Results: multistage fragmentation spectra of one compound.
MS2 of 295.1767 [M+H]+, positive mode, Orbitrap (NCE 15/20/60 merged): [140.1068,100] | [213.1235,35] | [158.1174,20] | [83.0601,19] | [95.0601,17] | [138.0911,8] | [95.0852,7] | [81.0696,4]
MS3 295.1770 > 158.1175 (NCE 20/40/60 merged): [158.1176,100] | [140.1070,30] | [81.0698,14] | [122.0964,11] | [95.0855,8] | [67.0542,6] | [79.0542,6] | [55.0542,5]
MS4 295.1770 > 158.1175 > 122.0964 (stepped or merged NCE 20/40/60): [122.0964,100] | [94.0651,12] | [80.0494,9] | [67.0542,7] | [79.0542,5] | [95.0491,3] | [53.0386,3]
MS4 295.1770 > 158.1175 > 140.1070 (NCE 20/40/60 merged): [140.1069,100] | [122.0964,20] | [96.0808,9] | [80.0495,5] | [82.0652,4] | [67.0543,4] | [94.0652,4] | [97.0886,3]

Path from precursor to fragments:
C14H23N4O3+ -(C6H7N3O)-> C8H16NO2+ -(H4O2)-> C8H12N+
C14H23N4O3+ -(C6H7N3O)-> C8H16NO2+ -(H2O)-> C8H14NO+
Question: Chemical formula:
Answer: C14H22N4O3
Question: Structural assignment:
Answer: C(=O)(O)CCC1CCCCN1C(=O)NCc1cn[nH]c1C
